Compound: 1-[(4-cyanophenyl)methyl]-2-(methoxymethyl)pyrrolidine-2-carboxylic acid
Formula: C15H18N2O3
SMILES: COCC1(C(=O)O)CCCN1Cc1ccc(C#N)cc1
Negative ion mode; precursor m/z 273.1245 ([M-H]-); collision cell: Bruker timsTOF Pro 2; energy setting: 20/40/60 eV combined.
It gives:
MZ;Relative;Ion
102.0354;0.86;C7H4N-
111.0461;0.03;C6H7O2-
115.0424;0.03;C8H5N-
116.0515;0.21;C8H6N-
197.1087;1.00;C13H13N2-
223.0873;0.25;C14H11N2O-
241.0989;0.53;C14H13N2O2-
273.1251;0.39;C15H17N2O3-
CCS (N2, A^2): 167.5
